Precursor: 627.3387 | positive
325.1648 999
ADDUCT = [2M+Na]+
FORMULA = C16H22N4O2
INSTRUMENT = Bruker timsTOF Pro 2
COLLISION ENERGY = stepped 20/40/60 eV
CCS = 239.8
